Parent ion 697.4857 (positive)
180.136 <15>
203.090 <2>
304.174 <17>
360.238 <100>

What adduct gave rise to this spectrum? [2M+Na]+
Deduce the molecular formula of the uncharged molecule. C17H31N5O2
Major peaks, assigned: 360.238 C17H31N5NaO2+; 304.174 C13H23N5NaO2+; 180.136 C9H19NNaO+
What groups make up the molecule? alcohol, urea
Compound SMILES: CN(CC1(O)CCCCCC1)C(=O)NCc1ncnn1C(C)(C)C
Which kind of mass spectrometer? Bruker timsTOF Pro 2
CE: stepped 20/40/60 eV
CCS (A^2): 273.0
